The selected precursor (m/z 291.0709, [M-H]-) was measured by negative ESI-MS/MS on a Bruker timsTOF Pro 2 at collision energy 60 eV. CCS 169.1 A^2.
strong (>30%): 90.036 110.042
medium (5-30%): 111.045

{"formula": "C15H14ClFN2O", "smiles": "Fc1cccc(NC(=O)CNCc2ccccc2Cl)c1", "name": "2-{[(2-chlorophenyl)methyl]amino}-N-(3-fluorophenyl)acetamide"}
